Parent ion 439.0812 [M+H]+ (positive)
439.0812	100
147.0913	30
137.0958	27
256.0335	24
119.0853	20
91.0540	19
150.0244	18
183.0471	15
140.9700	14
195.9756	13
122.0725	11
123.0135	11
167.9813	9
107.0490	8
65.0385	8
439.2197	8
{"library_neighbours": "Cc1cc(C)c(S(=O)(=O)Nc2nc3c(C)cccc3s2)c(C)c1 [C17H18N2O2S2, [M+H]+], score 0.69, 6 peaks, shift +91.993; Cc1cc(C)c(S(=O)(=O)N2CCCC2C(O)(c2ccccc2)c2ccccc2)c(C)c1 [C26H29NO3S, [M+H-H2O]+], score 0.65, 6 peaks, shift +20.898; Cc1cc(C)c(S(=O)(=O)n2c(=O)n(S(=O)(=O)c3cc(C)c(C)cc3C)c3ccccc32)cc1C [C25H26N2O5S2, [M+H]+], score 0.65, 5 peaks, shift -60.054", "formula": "C19H22N2O4S3", "fragments": "256.0335 C10H12N2O2S2+, 195.9756 C7H4N2OS2+, 183.0471 C9H11O2S+, 150.0244 C7H6N2S+, 119.0853 C9H11+", "smiles": "CCCS(=O)(=O)c1nc2ccc(NS(=O)(=O)c3cc(C)c(C)cc3C)cc2s1", "name": "2,4,5-TRIMETHYL-N-[2-(PROPANE-1-SULFONYL)-1,3-BENZOTHIAZOL-6-YL]BENZENE-1-SULFONAMIDE", "instrument": "Orbitrap ID-X, MSn scans merged into one pseudo-MS2", "collision_energy": "stepped or merged NCE 20/40/45/60"}
